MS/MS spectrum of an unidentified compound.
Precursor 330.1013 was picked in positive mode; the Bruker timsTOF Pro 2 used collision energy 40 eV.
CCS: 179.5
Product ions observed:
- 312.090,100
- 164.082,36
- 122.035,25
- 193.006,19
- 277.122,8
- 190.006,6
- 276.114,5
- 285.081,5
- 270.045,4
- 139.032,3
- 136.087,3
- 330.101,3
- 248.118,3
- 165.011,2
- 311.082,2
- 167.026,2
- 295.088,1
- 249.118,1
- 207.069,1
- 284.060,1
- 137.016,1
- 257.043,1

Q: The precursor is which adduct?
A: [M+H]+
Q: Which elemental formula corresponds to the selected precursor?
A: C17H17ClN3O2+
Q: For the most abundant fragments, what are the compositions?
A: 312.090 C17H15ClN3O+, 277.122 C17H15N3O+, 193.006 C10H6ClO2+, 164.082 C8H10N3O+, 122.035 C5H4N3O+
Q: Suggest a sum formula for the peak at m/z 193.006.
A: C10H6ClO2+
Q: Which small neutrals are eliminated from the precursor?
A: H2O (water) to 312.090
Q: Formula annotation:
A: C17H16ClN3O2
Q: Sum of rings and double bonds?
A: 11
Q: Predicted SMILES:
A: Cc1c(C(=O)Nc2cc3n(n2)CCCC3)oc2c(Cl)cccc12
Q: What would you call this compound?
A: 7-chloro-3-methyl-N-{4H,5H,6H,7H-pyrazolo[1,5-a]pyridin-2-yl}-1-benzofuran-2-carboxamide
